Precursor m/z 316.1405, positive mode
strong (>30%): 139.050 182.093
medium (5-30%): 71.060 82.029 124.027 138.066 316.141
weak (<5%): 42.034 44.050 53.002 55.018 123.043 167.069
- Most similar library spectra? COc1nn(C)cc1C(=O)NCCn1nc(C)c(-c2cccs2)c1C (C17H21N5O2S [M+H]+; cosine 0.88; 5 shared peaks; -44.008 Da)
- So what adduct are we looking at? [M+H]+
- So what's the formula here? C15H17N5O3
- Best-matching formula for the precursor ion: C15H18N5O3+
- Interpreted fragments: 182.093 C8H12N3O2+, 139.050 C6H7N2O2+, 138.066 C6H8N3O+, 82.029 C4H4NO+, 71.060 C3H7N2+
- What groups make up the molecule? amide, methoxy, furan, pyrazole
- Molecular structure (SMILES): COc1nn(C)cc1C(=O)NCCn1cc(-c2ccco2)cn1
- MS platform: Orbitrap ID-X, MSn scans merged into one pseudo-MS2
- Energy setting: merged NCE 15/20/30/40/60
